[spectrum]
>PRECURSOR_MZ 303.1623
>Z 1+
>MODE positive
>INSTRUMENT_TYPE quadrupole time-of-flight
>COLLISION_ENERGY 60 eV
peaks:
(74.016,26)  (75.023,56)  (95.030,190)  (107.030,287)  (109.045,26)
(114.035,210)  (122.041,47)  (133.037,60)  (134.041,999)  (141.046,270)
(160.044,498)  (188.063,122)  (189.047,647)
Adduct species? [M+H]+. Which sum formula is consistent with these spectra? C16H19FN4O. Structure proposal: CC1CN(C(=O)c2ccn(-c3ccccc3F)n2)CC(C)N1.
